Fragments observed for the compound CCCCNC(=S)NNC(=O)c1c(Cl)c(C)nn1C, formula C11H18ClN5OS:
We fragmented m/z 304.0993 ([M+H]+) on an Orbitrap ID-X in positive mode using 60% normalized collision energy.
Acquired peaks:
STRONG	131.037 [C5H8ClN2+]
MEDIUM	57.070 [C4H9+]; 59.024 [CH3N2O+]; 90.010; 144.032 [C5H7ClN3+]; 157.016 [C6H6ClN2O+]
WEAK	41.038 [C3H5+]; 54.034 [C3H4N+]; 59.990 [CH2NS+]; 142.017 [C5H5ClN3+]; 172.027 [C6H7ClN3O+]
